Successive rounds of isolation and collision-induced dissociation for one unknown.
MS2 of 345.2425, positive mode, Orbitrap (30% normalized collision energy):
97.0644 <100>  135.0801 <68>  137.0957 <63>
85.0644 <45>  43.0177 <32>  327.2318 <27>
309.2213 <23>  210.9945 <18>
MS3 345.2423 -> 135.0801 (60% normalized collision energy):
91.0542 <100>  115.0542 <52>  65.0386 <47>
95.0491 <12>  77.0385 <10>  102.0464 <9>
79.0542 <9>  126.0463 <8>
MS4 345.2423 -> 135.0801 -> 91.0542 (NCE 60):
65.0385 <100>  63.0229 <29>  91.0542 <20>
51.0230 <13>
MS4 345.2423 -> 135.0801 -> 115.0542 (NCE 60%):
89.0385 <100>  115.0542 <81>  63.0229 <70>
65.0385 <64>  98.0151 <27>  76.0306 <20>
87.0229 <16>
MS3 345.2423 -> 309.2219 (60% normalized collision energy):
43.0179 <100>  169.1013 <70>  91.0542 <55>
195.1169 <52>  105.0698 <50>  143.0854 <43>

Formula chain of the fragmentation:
C22H33O3+ -(C13H22O2)-> C9H11O+ -(C2H4O)-> C7H7+
C22H33O3+ -(C13H22O2)-> C9H11O+ -(H4O)-> C9H7+
C22H33O3+ -(H4O2)-> C22H29O+
- Adduct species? [M+H]+
- What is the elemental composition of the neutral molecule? C22H32O3
- What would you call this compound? medrysone
- Suggested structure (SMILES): CC(=O)C1CCC2C3CC(C)C4=CC(=O)CCC4(C)C3C(O)CC12C
